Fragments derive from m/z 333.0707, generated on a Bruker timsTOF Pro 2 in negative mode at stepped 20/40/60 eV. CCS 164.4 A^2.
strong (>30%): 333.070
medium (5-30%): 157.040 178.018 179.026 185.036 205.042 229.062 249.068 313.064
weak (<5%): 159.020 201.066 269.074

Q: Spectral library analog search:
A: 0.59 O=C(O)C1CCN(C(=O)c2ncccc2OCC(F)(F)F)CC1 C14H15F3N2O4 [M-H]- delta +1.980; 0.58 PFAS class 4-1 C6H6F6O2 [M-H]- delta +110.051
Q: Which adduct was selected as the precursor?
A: [M-H]-
Q: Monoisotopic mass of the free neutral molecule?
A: 334.0777
Q: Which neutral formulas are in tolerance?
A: C13H13F3N2O5 (+1.0 ppm), C11H15F5N2O2S (+1.6 ppm), C10H15ClN6O5 (-3.8 ppm), C11H18F3O6P (-4.0 ppm), C10H13F2N6O3P (+7.5 ppm); 100 CHNOPSFCl formulas within 10 ppm
Q: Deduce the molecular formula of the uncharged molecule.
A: C13H13F3N2O5
Q: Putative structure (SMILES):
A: O=C(O)C1CN(C(=O)c2ncccc2OCC(F)(F)F)CCO1
